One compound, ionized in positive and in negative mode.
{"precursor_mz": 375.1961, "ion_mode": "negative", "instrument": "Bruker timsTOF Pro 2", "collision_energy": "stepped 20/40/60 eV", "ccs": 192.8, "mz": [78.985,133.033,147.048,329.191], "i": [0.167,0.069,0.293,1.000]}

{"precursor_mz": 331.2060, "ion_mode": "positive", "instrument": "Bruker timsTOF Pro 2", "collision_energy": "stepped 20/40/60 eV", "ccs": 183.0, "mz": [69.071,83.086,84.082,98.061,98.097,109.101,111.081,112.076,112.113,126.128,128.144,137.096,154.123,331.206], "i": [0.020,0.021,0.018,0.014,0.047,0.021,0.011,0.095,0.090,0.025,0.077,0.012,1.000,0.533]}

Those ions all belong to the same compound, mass 330.1979 from 375.1961 as [M+HCOO]-, 330.1987 from 331.2060 as [M+H]+.
{"formula": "C16H30N2O3S", "fragments": "from the [M+HCOO]- precursor, 329.191 C16H29N2O3S-, 147.048 C6H11O2S-, 133.033 C5H9O2S-, 78.985 CH3O2S-", "smiles": "CC(C)C1CCN(C(=O)NCCS(=O)(=O)CC2CCC2)CC1"}
